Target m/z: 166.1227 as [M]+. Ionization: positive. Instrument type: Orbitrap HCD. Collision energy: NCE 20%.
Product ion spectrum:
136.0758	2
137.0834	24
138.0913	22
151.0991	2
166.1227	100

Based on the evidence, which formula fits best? C10H16NO+
Deduced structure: CC[N+](C)(C)c1cccc(O)c1
Q: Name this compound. edrophonium
